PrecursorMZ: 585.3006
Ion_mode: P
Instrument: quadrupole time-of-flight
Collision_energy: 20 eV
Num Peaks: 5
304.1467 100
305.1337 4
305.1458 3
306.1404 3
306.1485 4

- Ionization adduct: [2M+Na]+
- What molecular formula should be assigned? C14H23N3OS
- SMILES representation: CC(C)C1(CO)CCCN(c2nnc(C3CC3)s2)C1
- What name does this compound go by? [1-(5-cyclopropyl-1,3,4-thiadiazol-2-yl)-3-(propan-2-yl)piperidin-3-yl]methanol
